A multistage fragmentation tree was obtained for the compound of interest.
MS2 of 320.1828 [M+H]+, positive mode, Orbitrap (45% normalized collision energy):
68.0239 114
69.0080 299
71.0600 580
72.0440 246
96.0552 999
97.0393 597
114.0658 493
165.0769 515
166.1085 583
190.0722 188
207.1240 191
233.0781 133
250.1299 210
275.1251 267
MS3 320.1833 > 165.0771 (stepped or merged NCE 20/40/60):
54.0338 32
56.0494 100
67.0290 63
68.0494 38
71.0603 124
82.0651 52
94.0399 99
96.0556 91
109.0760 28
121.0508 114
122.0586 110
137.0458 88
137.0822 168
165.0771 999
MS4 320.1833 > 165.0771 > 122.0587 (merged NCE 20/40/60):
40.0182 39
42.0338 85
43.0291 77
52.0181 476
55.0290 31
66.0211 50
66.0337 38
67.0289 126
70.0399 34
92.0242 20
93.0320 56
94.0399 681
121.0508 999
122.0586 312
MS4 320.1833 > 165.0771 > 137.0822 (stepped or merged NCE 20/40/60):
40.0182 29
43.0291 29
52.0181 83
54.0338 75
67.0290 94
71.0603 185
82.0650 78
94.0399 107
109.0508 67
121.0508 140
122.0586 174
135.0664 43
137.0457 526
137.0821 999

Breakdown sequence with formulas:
C14H22N7O2+ -(C7H13N3O)-> C7H9N4O+ -(C2H3O)-> C5H6N4+
C14H22N7O2+ -(C7H13N3O)-> C7H9N4O+ -(CO)-> C6H9N4+
Chemical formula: C14H21N7O2
Which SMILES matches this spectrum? CCCOc1ccc(Oc2nc(NCC)nc(N(C)C)n2)nn1
